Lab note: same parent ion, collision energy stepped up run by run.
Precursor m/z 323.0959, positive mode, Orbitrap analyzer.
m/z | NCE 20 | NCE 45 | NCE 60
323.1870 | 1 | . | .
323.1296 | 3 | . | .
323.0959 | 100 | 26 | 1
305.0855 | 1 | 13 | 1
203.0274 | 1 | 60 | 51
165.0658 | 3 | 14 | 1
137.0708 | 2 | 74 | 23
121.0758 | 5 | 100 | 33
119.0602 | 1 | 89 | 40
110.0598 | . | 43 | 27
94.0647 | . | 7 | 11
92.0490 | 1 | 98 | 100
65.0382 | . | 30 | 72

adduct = [M+H]+
formula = C17H14N4OS
smiles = O=C(Nc1nc(-c2ccccc2)cs1)c1cc(C2CC2)ncn1
